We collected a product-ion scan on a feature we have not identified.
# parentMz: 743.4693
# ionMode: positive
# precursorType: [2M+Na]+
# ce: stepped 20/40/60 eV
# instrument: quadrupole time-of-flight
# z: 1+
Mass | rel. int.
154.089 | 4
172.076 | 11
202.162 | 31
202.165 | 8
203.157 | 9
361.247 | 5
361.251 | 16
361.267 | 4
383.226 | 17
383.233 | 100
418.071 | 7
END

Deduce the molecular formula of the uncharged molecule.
C21H32N2O3
Structural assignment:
C(CC(C)C)(NC(=O)C(C)N1CCC(Cc2ccccc2)CC1)C(=O)O
